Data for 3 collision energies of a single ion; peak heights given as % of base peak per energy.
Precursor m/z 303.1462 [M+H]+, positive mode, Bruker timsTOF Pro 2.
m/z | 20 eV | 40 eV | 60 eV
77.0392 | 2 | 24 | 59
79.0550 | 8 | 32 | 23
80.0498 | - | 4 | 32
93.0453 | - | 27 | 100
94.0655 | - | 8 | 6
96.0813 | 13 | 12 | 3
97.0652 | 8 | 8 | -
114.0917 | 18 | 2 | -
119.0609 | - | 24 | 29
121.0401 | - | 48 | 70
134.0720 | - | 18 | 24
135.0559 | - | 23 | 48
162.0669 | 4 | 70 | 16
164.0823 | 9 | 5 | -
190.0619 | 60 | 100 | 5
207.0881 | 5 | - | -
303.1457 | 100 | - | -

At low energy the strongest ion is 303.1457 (C15H19N4O3+), but at high energy 93.0453 (C5H5N2+) outgrows it.
- Can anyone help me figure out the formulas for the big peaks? 190.0619 C9H8N3O2+; 162.0669 C8H8N3O+; 135.0559 C7H7N2O+; 134.0720 C7H8N3+; 121.0401 C6H5N2O+; 119.0609 C7H7N2+; 114.0917 C6H12NO+; 96.0813 C6H10N+
- Which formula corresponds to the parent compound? C15H18N4O3
- Connectivity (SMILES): Cn1cc(NC(=O)N2CC3C(CO)C3C2)c(-c2ccco2)n1
